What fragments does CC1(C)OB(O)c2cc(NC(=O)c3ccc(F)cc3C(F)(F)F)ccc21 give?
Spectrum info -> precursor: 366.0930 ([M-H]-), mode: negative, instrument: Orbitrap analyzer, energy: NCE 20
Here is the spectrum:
163.0171 17
202.0674 35
346.0862 6
366.0919 100
